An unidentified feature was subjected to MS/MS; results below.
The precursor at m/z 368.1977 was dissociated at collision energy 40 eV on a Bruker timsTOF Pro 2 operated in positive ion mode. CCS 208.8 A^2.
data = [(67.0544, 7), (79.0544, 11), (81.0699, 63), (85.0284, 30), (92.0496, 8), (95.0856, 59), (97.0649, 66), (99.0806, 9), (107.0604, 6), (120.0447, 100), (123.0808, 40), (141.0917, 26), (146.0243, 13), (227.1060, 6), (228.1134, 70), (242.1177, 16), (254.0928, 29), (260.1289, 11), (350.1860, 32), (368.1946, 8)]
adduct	[M+H]+
formula	C21H25N3O3
smiles	O=C(CCC1CCCCO1)Nc1ccc(C(=O)NCc2ccncc2)cc1
